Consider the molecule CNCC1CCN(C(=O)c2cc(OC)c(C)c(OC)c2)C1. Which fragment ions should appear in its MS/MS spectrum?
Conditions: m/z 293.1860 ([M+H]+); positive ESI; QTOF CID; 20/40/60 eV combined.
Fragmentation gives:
77.0395 (rel. 4)[C6H5+]  79.0549 (rel. 2)[C6H7+]  91.0551 (rel. 19)[C7H7+]  93.0707 (rel. 2)[C7H9+]  108.0576 (rel. 4)[C7H8O+]  121.0293 (rel. 7)  123.0811 (rel. 10)[C8H11O+]  136.0527 (rel. 8)[C8H8O2+]  151.0760 (rel. 12)[C9H11O2+]  179.0713 (rel. 100)[C10H11O3+]  293.1868 (rel. 36)[C16H25N2O3+]
CCS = 174.0
